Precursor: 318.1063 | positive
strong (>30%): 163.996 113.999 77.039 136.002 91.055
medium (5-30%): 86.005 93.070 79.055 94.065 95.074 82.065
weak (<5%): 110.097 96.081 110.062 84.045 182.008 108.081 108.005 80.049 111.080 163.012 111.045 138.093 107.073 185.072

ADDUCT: [M+H]+
FORMULA: C13H14F3N3O3
PRECURSOR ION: C13H15F3N3O3+
GROUPS: amide; lactam; trifluoromethyl
NAME: N-[(2S,3R)-2-cyclopropyl-6-oxopiperidin-3-yl]-5-(trifluoromethyl)-1,3-oxazole-4-carboxamide
SMILES: O=C1CCC(NC(=O)c2ncoc2C(F)(F)F)C(C2CC2)N1
INSTRUMENT: Bruker timsTOF Pro 2
COLLISION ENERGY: 60 eV
CCS: 169.9
